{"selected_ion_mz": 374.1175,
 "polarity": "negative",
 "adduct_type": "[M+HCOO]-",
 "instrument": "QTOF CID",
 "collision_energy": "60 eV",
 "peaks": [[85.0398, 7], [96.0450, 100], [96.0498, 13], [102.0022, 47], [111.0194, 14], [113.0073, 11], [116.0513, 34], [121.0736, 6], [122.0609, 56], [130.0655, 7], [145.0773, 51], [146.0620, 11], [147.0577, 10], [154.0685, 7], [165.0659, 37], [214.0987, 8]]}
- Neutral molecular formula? C17H19N3O2S
- Connectivity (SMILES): CC12CCC(=O)N1C(C(=O)NCc1cc3ccccc3[nH]1)CS2
